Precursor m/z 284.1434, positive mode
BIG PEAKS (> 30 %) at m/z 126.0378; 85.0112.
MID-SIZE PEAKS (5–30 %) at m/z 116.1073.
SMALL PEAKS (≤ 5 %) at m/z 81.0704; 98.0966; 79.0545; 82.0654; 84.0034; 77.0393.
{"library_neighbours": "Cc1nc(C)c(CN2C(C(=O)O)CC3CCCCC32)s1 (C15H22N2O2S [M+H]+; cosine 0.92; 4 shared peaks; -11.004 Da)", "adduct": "[M+H]+", "formula": "C13H21N3O2S", "fragments": "126.0378 C6H8NS+, 116.1073 C6H14NO+, 98.0966 C6H12N+, 81.0704 C6H9+, 79.0545 C6H7+", "smiles": "O=C(NC(C)c1csc(C)n1)N1CCC(CO)CC1", "name": "4-(hydroxymethyl)-N-[1-(2-methyl-1,3-thiazol-4-yl)ethyl]piperidine-1-carboxamide", "instrument": "Bruker timsTOF Pro 2", "collision_energy": "60 eV", "ccs": "166.5"}
